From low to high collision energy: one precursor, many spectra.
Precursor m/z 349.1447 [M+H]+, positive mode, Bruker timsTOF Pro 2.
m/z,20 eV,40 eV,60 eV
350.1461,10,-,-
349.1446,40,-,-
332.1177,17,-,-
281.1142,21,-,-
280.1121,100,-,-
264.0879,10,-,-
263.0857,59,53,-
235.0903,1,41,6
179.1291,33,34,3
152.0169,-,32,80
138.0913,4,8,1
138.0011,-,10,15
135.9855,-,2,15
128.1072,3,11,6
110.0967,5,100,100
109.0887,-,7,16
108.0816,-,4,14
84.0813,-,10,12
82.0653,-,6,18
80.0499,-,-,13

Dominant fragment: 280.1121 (C13H18N3O2S+) at low energy, 110.0967 (C7H12N+) at high energy.
1. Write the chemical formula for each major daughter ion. 332.1177 C15H18N5O2S+; 280.1121 C13H18N3O2S+; 263.0857 C13H15N2O2S+; 235.0903 C12H15N2OS+; 179.1291 C9H15N4+; 152.0169 C7H6NOS+; 138.0011 C6H4NOS+; 135.9855 C6H2NOS+
2. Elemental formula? C15H20N6O2S
3. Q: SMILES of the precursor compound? CC(C(=O)Nc1sccc1C(N)=O)N1CCCC1Cn1cncn1
